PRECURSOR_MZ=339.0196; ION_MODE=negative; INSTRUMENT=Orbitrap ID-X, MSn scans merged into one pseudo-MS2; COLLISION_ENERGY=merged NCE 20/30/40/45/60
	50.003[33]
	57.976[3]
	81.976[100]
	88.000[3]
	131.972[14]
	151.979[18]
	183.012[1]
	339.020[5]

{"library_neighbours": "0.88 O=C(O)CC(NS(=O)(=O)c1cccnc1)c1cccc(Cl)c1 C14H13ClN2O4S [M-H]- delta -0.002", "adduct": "[M-H]-", "neutral_mass": "340.0276", "candidate_formulas": "C10H11F3N4O2S2 (-2.0 ppm), C9H11Cl2FN6O3 (+4.4 ppm), C8H12ClF3N2O7 (-4.8 ppm); 66 CHNOPSFCl formulas within 5 ppm", "formula": "C10H11F3N4O2S2", "fragments": "151.979 C4HF3NS-; 131.972 C4F2NS-; 81.976 C3NS-", "groups": "sulfonamide; pyrazole; thiazole; trifluoromethyl", "smiles": "Cc1cnn(C)c1S(=O)(=O)NCc1nc(C(F)(F)F)cs1"}
